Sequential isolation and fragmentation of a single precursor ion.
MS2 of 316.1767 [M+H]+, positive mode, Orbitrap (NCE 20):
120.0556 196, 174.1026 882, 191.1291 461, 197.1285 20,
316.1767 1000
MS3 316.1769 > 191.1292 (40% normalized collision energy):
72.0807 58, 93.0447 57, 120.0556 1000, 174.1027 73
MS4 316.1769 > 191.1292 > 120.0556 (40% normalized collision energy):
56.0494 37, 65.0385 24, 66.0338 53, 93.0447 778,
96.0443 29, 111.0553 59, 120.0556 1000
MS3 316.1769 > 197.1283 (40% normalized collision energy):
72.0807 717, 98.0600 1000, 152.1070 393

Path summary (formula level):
C16H22N5O2+ -(C6H7NO2)-> C10H15N4+ -(C4H9N)-> C6H6N3+
C16H22N5O2+ -(C6H5N3)-> C10H17N2O2+
Candidate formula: C16H21N5O2
Write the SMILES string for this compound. CC(C)C(NC(=O)C1CCCC(=O)N1)c1nnc2ccccn12
